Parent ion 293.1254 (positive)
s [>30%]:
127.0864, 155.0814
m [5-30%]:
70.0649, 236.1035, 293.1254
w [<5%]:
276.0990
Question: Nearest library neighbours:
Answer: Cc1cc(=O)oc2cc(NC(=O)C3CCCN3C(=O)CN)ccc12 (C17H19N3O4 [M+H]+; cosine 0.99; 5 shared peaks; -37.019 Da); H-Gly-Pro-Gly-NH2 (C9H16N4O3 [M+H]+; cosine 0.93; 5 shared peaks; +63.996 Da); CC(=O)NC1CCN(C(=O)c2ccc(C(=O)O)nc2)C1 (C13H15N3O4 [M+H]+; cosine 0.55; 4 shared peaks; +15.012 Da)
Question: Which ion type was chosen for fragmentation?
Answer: [M+H]+
Question: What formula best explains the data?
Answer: C13H16N4O4
Question: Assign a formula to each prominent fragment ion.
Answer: 236.1035 C11H14N3O3+, 155.0814 C7H11N2O2+, 127.0864 C6H11N2O+, 70.0649 C4H8N+
Question: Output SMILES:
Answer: O=[N+]([O-])c1ccc(NC(=O)C2CCCN2C(=O)CN)cc1
Question: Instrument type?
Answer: Orbitrap ID-X
Question: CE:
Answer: 15% (normalized)
